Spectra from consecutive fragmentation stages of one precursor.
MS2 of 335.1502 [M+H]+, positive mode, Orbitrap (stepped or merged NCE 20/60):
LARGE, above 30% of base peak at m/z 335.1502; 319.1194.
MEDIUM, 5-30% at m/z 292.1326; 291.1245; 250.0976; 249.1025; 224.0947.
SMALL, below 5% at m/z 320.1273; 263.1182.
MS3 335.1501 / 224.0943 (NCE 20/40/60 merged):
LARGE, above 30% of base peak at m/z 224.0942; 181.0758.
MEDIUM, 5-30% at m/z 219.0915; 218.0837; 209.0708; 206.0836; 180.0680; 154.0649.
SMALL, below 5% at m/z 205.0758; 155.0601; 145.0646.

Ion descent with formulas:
C19H19N4O2+, minus C5H7N2O gives C14H12N2O+
Q: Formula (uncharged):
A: C19H18N4O2
Q: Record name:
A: pimobendan
Q: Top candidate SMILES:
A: COc1ccc(-c2nc3ccc(C4=NNC(=O)CC4C)cc3[nH]2)cc1
